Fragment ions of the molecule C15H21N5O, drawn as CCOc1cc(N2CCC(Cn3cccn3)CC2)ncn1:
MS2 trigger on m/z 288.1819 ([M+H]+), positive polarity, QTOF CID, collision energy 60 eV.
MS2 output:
  Ion m/z intensity Annotation
   68.014       274
   77.040       237     C6H5+
   79.055       410     C6H7+
   81.071       278     C6H9+
   95.025       529  C4H3N2O+
   98.097       999   C6H12N+
  124.052       603  C5H6N3O+
  138.067       433  C6H8N3O+
Ion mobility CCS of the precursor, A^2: 171.1
